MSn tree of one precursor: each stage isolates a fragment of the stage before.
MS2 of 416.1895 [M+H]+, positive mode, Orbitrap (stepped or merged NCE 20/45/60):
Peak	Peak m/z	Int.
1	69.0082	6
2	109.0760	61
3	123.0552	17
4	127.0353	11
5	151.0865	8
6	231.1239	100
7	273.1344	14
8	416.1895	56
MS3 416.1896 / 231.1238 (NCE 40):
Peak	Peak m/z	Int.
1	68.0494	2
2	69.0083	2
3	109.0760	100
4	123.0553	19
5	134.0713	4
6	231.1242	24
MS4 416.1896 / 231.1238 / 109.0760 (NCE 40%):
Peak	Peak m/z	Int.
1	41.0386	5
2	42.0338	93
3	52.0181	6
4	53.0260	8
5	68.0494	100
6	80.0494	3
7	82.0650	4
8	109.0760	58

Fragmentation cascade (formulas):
C21H24F2N5O2+, minus C9H9F2NO gives C12H15N4O+, minus C6H6N2O gives C6H9N2+
Question: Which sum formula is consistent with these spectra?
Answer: C21H23F2N5O2
Question: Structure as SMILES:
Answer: Cc1nn(-c2nc(=O)c(C)c(C)[nH]2)c(C)c1CCC(=O)NCc1c(F)cccc1F
